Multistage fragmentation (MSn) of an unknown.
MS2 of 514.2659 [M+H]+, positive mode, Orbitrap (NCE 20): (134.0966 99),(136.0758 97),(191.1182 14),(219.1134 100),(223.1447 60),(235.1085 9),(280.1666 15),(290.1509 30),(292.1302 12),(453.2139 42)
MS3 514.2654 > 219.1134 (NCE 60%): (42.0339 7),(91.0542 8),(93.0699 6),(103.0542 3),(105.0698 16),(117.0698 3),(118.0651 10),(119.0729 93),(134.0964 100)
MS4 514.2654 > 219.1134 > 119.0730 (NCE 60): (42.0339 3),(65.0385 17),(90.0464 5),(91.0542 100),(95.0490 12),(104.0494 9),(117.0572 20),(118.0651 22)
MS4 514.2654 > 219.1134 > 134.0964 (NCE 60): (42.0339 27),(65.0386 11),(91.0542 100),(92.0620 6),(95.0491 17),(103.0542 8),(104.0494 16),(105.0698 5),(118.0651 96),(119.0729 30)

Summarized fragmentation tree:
C26H36N5O6+ -(C14H21N3O4)-> C12H15N2O2+ -(C4H6NO2)-> C8H9N+
C26H36N5O6+ -(C14H21N3O4)-> C12H15N2O2+ -(C3H3NO2)-> C9H12N+
Which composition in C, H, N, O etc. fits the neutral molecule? C26H35N5O6. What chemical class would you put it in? Organic acids and derivatives > Carboxylic acids and derivatives > Amino acids, peptides, and analogues. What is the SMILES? CC(NC(=O)C(N)Cc1ccc(O)cc1)C(=O)NCC(=O)N(C)C(Cc1ccccc1)C(=O)NCCO. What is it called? DAMGO.
